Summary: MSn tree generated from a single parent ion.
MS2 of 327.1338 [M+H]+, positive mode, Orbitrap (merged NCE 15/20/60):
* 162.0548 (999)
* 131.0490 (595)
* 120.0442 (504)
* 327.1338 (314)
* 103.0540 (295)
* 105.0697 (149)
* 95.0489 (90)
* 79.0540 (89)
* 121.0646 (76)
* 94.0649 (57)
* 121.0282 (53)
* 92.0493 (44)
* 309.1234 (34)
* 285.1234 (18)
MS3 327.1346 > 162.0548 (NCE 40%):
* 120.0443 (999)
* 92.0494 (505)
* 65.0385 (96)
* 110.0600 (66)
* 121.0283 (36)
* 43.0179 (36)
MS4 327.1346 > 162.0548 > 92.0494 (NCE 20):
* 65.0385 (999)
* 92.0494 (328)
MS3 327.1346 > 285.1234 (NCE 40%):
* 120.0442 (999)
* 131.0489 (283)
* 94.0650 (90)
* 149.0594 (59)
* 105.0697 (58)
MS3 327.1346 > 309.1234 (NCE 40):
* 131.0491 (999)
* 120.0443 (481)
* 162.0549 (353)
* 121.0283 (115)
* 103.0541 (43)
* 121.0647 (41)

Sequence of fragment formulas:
C18H19N2O4+ -(C9H11NO2)-> C9H8NO2+ -(C3H2O2)-> C6H6N+
C18H19N2O4+ -(C2H2O)-> C16H17N2O3+
C18H19N2O4+ -(H2O)-> C18H17N2O3+
Write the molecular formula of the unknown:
C18H18N2O4
Top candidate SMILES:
CC(=O)Nc1ccc(C(=O)NCCc2ccc(C(=O)O)cc2)cc1
